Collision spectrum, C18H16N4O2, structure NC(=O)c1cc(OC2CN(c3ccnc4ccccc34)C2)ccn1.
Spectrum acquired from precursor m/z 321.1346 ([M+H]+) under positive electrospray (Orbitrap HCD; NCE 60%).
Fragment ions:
big peaks [>30%]: 156.0677 [C10H8N2+]	157.0757 [C10H9N2+]	168.0679 [C11H8N2+]	182.0836 [C12H10N2+]	183.0914 [C12H11N2+]
mid-size peaks [5-30%]: 128.0492 [C9H6N+]	130.0649 [C9H8N+]	142.0649 [C10H8N+]	145.0757 [C9H9N2+]	155.0599 [C10H7N2+]	156.0807 [C11H10N+]	181.0758 [C12H9N2+]
